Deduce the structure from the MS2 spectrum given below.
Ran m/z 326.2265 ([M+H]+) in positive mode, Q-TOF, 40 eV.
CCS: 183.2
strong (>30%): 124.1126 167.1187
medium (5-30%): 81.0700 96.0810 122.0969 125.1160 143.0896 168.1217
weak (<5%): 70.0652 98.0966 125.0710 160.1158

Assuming [M+H]+, subtracting the adduct gives 326.2265 - 1.0073 = 325.2192 Da for the neutral.
At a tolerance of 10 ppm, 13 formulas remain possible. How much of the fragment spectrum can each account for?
C17H31N3OS +1.4 ppm, 93%
C18H32NO2P +6.6 ppm, 85%
C17H28FN3O2 +8.2 ppm, 87%
A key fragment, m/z 143.0896, matches C8H15S+ derived from C17H31N3OS and has no counterpart in C17H28FN3O2.
Since C17H31N3OS explains more fragment intensity than any rival, it was chosen (+1.4 ppm, RDBE 4).
Given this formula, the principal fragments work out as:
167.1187 C9H15N2O+, loss of C8H17NS
143.0896 C8H15S+, loss of C9H17N3O
124.1126 C8H14N+, loss of C9H18N2OS
122.0969 C8H12N+, loss of C9H20N2OS
96.0810 C6H10N+, loss of C11H22N2OS
81.0700 C6H9+, loss of C11H23N3OS
70.0652 C4H8N+, loss of C13H24N2OS
Structural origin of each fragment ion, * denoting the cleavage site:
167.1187 *C(=O)NC1CCN(C2CC2)CC1
143.0896 *C1CCCCC1SCC
124.1126 *C1CCN(C2CC2)CC1
122.0969 *C1CCN(C2CC2)CC1
We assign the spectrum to 1-(1-cyclopropylpiperidin-4-yl)-3-[2-(ethylsulfanyl)cyclohexyl]urea, formula C17H31N3OS, SMILES CCSC1CCCCC1NC(=O)NC1CCN(C2CC2)CC1.
